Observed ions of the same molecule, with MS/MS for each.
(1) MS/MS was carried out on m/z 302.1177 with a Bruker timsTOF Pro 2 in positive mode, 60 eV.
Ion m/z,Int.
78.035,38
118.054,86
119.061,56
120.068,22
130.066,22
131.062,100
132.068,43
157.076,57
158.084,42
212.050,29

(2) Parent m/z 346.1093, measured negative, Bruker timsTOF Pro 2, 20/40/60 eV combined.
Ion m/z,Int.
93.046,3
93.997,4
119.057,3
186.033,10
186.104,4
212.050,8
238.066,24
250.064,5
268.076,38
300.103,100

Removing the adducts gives 301.1104 from 302.1177 as [M+H]+, 301.1111 from 346.1093 as [M+HCOO]-.
Determine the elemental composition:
C12H19N3O4S
Peak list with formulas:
from the [M+HCOO]- precursor, 300.103 C12H18N3O4S-; 268.076 C11H14N3O3S-; 238.066 C10H12N3O2S-; 212.050 C8H10N3O2S-; 186.033 C6H8N3O2S-
What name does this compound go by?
6-[(2S,4R)-2-(hydroxymethyl)-4-methoxypyrrolidin-1-yl]-N-methylpyridine-3-sulfonamide
Write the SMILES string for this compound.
CNS(=O)(=O)c1ccc(N2CC(OC)CC2CO)nc1
